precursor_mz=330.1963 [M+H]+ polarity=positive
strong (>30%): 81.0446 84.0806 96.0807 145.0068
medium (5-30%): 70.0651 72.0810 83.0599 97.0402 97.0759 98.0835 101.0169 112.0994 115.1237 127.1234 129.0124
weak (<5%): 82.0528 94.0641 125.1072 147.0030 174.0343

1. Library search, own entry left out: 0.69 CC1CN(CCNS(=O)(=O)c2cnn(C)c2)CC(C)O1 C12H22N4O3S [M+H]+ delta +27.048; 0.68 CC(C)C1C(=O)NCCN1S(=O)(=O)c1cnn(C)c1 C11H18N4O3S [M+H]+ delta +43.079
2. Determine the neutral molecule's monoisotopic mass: 329.1885
3. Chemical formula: C14H27N5O2S
4. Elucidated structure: CCN1CCN(CC(C)CNS(=O)(=O)c2cn(C)cn2)CC1
5. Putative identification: N-[3-(4-ethylpiperazin-1-yl)-2-methylpropyl]-1-methyl-1H-imidazole-4-sulfonamide
6. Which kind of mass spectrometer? Bruker timsTOF Pro 2
7. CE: 60 eV
8. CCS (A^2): 175.8
